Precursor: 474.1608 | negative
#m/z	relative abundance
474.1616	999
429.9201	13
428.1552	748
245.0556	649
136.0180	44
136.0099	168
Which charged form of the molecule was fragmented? [M+HCOO]-
Which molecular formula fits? C21H24FN5O2S
Fragmentation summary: 428.1552 C21H23FN5O2S-; 245.0556 C13H10FN2S-
Canonical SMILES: c1c(C(=O)N2CCCCC2CNC(N)=O)sc2c1c(C)nn2Cc1ccc(F)cc1
Instrument: Bruker timsTOF Pro 2
Collision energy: stepped 20/40/60 eV
CCS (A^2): 214.9
